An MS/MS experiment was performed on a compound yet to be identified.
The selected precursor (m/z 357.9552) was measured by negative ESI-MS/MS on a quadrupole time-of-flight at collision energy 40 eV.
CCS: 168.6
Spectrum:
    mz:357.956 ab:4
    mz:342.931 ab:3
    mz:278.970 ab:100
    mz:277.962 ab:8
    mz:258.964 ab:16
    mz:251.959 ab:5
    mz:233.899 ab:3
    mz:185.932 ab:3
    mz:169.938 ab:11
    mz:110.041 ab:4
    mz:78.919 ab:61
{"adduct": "[M-H]-", "neutral_losses": "CH3 (a methyl radical) to 342.931", "formula": "C13H11BrFNO3S", "smiles": "COc1cc(S(=O)(=O)Nc2ccc(F)cc2)ccc1Br"}
